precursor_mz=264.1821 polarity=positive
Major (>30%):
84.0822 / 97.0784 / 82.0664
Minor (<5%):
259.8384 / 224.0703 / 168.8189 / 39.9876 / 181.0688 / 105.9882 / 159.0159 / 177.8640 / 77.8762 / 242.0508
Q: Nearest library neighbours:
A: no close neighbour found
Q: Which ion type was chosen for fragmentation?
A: [M+H]+
Q: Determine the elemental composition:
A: C13H21N5O
Q: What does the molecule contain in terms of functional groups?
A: amide, secondary amine, piperidine
Q: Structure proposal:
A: CNC1CCCN(C(=O)Cn2cc(C3CC3)nn2)C1
Q: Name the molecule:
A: 2-(4-cyclopropyl-1H-1,2,3-triazol-1-yl)-1-[3-(methylamino)piperidin-1-yl]ethan-1-one
Q: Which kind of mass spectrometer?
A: Bruker timsTOF Pro 2
Q: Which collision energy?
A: 60 eV
Q: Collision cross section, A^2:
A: 247.7
